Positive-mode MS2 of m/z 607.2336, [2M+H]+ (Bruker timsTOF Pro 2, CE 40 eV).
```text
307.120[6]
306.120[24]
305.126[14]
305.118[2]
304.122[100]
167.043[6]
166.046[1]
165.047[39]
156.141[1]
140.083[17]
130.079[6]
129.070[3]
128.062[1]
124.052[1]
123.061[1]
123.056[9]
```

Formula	C16H18ClN3O
Smiles	C1C(NC(=O)c2cnn(CC)c2)CC1c1ccccc1Cl
